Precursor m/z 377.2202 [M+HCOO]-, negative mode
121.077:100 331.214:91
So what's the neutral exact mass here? 332.2212
Chemical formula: C18H28N4O2
Which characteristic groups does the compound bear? amide, urea, pyridine, piperidine
Structure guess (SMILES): Cc1ccc(NC(=O)NC2CCN(C(=O)CC(C)C)CC2)c(C)n1
Instrument: Bruker timsTOF Pro 2
Collision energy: stepped 20/40/60 eV
Collision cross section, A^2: 203.5
